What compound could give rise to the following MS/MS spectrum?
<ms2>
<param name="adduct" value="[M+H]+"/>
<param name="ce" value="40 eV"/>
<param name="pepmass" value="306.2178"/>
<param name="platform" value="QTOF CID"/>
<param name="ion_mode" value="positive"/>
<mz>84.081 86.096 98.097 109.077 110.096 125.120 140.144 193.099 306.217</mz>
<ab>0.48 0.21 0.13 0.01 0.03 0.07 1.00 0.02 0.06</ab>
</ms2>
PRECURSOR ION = C17H28N3O2+
FORMULA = C17H27N3O2
GROUPS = amide, alcohol, tertiary amine, aniline nitrogen, benzene ring, piperidine
NAME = 2-hydroxy-N-(3-{[1-(2-methylpropyl)piperidin-4-yl]amino}phenyl)acetamide
SMILES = CC(C)CN1CCC(Nc2cccc(NC(=O)CO)c2)CC1
